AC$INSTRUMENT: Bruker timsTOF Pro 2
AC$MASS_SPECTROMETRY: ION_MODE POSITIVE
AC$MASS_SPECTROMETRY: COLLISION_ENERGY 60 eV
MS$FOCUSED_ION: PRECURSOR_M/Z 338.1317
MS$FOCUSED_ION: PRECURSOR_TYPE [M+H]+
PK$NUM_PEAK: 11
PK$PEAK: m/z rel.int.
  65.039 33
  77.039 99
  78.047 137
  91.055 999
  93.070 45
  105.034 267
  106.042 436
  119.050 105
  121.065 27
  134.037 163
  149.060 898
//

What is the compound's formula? C16H17F2N3O3. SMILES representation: N(C(=O)c1ccc(C)cc1OC)C1(c2noc(C(F)F)n2)CCC1. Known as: N-{1-[5-(difluoromethyl)-1,2,4-oxadiazol-3-yl]cyclobutyl}-2-methoxy-4-methylbenzamide.
